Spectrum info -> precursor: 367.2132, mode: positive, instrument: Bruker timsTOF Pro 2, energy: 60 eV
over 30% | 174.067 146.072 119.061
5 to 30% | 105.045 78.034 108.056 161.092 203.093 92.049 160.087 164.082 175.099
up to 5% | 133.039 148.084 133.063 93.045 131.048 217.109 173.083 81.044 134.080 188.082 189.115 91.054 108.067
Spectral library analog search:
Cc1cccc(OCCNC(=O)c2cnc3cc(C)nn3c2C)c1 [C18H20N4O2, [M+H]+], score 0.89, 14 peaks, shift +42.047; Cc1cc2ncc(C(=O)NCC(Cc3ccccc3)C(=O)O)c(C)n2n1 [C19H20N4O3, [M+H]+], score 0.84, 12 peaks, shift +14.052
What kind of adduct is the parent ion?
[M+H]+
Formula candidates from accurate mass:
C21H26N4O2 (+0.9 ppm), C15H28F2N4O4 (-5.3 ppm), C14H31FN6S2 (+6.4 ppm), C21H31FO2S (+8.3 ppm), C16H24F2N8 (-8.9 ppm); 40 CHNOPSFCl formulas within 10 ppm
Deduce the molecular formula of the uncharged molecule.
C21H26N4O2
Determine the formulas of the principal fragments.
203.093 C10H11N4O+, 174.067 C9H8N3O+, 146.072 C8H8N3+
What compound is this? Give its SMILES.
Cc1cc2ncc(C(=O)NCCOc3ccc(C(C)(C)C)cc3)c(C)n2n1
